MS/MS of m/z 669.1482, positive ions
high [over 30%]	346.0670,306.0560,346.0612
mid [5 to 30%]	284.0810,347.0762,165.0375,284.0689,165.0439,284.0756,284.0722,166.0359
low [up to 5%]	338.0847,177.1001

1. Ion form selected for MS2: [2M+Na]+
2. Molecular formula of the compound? C16H15F2NO2S
3. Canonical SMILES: O=C(Nc1ccccc1OC(F)F)c1cc2c(s1)CCCC2
4. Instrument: Bruker timsTOF Pro 2
5. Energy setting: 60 eV
6. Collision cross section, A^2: 255.9
